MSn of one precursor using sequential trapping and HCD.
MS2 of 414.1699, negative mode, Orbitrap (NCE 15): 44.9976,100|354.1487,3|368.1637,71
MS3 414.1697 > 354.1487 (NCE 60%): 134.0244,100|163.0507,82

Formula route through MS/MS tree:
C18H28N3O6S- -(C2H4O2)-> C16H24N3O4S-
adduct	[M+HCOO]-
formula	C17H27N3O4S
class	Benzene and substituted derivatives / Benzoic acids and derivatives
name	amisulpride
smiles	C(C)S(=O)(=O)c1cc(C(=O)NCC2CCCN2CC)c(OC)cc1N
